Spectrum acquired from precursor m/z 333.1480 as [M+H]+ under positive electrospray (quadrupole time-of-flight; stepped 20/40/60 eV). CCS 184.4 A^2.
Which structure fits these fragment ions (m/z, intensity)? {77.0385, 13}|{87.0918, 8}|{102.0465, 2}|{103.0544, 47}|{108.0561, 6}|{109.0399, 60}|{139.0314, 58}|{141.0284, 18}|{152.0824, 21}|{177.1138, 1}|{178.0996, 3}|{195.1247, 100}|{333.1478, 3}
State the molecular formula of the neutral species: C17H21ClN4O. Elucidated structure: Cc1cc(C(=O)N2CCN(C(C)c3ccc(Cl)cc3)CC2)[nH]n1.
